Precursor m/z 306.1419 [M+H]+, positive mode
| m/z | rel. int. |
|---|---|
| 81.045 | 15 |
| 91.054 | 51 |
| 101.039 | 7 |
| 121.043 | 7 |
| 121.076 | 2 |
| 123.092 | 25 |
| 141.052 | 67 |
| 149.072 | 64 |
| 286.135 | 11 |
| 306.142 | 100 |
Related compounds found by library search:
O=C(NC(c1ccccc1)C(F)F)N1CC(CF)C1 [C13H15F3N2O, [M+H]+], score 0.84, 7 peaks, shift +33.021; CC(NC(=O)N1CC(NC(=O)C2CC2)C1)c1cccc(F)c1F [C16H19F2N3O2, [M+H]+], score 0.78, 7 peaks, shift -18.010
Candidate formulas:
C11H15N9O2 (-0.8 ppm), C16H17F2N3O (+2.1 ppm), C11H23F3NO3P (-7.0 ppm); 26 CHNOPSFCl formulas within 10 ppm
Top-ranked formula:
C16H17F2N3O
Give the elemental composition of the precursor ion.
C16H18F2N3O+
Single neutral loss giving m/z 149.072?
C8H9F2N
Anyone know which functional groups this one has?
amide; benzene ring; pyrazole
What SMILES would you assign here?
O=C(NCc1ccc(C(F)F)cc1)c1cnn2c1CCCC2
MS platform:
Bruker timsTOF Pro 2
Which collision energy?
20/40/60 eV combined
Collision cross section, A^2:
179.7
